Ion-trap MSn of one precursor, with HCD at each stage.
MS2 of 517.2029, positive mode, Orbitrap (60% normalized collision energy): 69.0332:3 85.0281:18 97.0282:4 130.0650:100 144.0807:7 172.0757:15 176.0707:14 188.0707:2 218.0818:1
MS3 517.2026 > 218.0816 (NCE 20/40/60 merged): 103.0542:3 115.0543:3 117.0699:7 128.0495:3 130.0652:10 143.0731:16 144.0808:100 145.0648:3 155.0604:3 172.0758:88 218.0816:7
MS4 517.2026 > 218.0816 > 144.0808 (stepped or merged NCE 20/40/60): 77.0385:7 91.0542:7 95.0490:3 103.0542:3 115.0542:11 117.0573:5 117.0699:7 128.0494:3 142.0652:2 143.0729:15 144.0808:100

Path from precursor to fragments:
C22H33N2O12+ -(C10H21NO9)-> C12H12NO3+ -(C2H2O3)-> C10H10N+
{"adduct": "[M+NH4]+", "formula": "C22H29NO12", "class": "Nucleosides, nucleotides, and analogues > Nucleoside and nucleotide analogues > 1-pyranosylindoles", "smiles": "O=C(O)Cc1cn(C2OC(CO)C(O)C(O)C2OC2OC(CO)C(O)C(O)C2O)c2ccccc12"}
